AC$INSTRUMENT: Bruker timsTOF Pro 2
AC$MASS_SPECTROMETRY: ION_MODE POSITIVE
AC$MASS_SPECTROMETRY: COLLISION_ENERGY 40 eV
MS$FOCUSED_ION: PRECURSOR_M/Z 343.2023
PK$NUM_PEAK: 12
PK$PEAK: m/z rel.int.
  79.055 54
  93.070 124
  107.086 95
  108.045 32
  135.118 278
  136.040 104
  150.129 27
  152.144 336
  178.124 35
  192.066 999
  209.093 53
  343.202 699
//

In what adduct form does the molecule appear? [M+H]+
Which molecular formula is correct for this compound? C20H26N2O3
Top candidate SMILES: CCC(=O)Nc1ccc(O)c(C(=O)N2CC3CC4CC(C3)CC2C4)c1
